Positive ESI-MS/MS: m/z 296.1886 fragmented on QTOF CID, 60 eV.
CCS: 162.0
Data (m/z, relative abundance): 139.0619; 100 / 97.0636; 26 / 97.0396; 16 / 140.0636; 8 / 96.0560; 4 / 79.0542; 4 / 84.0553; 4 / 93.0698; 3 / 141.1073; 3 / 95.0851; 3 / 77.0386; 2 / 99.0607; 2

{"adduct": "[M+H]+", "formula": "C14H22FN5O", "groups": "urea; piperidine; pyrrolidine", "smiles": "Cn1nncc1CNC(=O)N1C2CCC1CC(CCF)C2"}
